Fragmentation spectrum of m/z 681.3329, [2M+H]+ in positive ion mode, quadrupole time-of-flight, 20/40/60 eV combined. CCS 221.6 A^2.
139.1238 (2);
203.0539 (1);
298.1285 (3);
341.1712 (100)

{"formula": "C15H19F3N6", "smiles": "Cc1cc(N2CC3CCN(C)CC3C2)n2nc(C(F)(F)F)nc2n1"}
